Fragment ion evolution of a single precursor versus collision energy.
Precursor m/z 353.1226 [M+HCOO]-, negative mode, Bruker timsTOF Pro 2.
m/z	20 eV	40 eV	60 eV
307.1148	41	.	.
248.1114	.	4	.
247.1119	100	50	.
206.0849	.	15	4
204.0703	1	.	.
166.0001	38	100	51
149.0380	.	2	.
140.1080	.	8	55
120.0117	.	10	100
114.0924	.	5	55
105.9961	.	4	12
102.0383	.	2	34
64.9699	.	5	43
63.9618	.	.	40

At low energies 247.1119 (C10H19N2O3S-) dominates the spectrum; 120.0117 (C3H6NO2S-) does so at high energies.
Which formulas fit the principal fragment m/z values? 307.1148 C12H23N2O3S2-; 247.1119 C10H19N2O3S-; 206.0849 C8H16NO3S-; 166.0001 C4H8NO2S2-; 140.1080 C8H14NO-; 120.0117 C3H6NO2S-; 114.0924 C6H12NO-; 105.9961 C2H4NO2S-
Give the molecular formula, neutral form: C12H24N2O3S2
Please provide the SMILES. C1CN(S(=O)(=O)CCNC(=O)C(CC)CC)CCS1
Compound: 2-ethyl-N-[2-(thiomorpholine-4-sulfonyl)ethyl]butanamide
